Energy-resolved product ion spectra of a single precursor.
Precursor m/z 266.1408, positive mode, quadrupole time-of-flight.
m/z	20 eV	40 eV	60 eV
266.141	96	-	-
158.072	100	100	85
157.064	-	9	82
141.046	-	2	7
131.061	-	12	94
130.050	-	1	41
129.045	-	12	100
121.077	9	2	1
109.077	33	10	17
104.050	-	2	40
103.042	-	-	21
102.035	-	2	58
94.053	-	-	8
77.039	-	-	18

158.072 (C9H8N3+) is most intense at low collision energy but is overtaken by 129.045 (C8H5N2+) at high collision energy.
1. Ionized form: [M+H]+
2. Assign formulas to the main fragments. 158.072 C9H8N3+; 157.064 C9H7N3+; 131.061 C8H7N2+; 129.045 C8H5N2+; 109.077 C6H9N2+; 104.050 C7H6N+; 103.042 C7H5N+; 102.035 C7H4N+
3. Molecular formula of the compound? C15H15N5
4. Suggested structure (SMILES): c1cccc2c(N3CCc4c(ncn4C)C3)ncnc12
